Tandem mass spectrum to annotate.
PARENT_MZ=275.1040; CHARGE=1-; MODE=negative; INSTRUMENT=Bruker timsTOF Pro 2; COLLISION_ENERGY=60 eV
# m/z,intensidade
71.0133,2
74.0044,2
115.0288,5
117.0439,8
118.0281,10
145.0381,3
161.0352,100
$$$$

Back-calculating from [M-H]-, 275.1040 + 1.0073 yields a neutral mass of 276.1113 Da.
My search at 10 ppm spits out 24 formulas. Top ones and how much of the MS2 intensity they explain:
C14H16N2O4 +1.0 ppm, 100%
C10H20F3O3P +3.8 ppm, 80%
C12H21FN2S2 -6.3 ppm, 79%
C12H13FN6O -8.0 ppm, 100%
Candidate C14H16N2O4 preferred (+1.0 ppm, RDBE 8); candidates such as C12H13FN6O achieve the same coverage only with more heteroatom kinds.
Taking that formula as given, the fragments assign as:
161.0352 C8H5N2O2-, loss of C6H10O2
117.0439 C7H5N2-, loss of C7H10O4
115.0288 C7H3N2-, loss of C7H12O4
Fragment-to-structure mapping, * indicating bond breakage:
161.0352 *n1c(=O)[nH]c2ccccc2c1=O
Final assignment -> propan-2-yl 3-(2,4-dioxo-1,2,3,4-tetrahydroquinazolin-3-yl)propanoate, C14H16N2O4, CC(C)OC(=O)CCn1c(=O)[nH]c2ccccc2c1=O
